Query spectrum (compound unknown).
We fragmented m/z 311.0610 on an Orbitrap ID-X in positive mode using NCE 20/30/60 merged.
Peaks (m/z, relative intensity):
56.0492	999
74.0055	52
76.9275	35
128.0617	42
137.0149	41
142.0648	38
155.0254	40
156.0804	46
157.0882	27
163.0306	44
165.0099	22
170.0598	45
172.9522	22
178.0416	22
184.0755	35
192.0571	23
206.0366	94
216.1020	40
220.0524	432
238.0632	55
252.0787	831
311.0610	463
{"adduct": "[M+H]+", "formula": "C14H15ClN2O2S", "name": "methyl 4-(2-chlorophenyl)-1,6-dimethyl-2-thioxo-1,2,3,4-tetrahydro-5-pyrimidinecarboxylate", "smiles": "COC(=O)C1=C(C)N(C)C(=S)NC1c1ccccc1Cl"}
